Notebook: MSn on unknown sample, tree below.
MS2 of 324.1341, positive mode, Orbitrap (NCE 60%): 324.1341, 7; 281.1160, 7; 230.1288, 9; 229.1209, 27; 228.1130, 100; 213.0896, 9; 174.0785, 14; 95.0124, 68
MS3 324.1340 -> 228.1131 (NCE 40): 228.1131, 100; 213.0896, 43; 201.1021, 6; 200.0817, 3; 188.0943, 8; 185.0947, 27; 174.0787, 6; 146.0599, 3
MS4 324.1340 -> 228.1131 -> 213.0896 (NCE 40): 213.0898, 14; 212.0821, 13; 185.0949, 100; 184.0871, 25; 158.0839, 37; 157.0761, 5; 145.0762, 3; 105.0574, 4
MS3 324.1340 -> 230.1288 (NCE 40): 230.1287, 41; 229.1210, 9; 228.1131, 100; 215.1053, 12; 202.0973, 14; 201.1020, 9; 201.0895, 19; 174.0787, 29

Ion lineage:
C18H18N3O3+ -(C5H4O2)-> C13H14N3O+ -(CH3)-> C12H11N3O+
C18H18N3O3+ -(C5H2O2)-> C13H16N3O+
adduct: [M+H]+
formula: C18H17N3O3
smiles: COc1cccc(-c2cn3c(n2)N(C(=O)c2ccco2)CCC3)c1
name: 8-(FURAN-2-CARBONYL)-2-(3-METHOXYPHENYL)-5H,6H,7H,8H-IMIDAZO[1,2-A]PYRIMIDINE
